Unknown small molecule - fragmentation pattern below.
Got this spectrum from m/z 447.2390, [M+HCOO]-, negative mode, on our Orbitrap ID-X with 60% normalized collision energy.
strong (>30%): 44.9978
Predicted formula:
C24H34O5
Classify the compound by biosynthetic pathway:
Terpenoids; Steroids
Putative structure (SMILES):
OC12CCC3C(CCC4(C)C(c5ccc(=O)oc5)CCC34O)C1(C)CCC(O)C2
Best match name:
Telocinobufagin
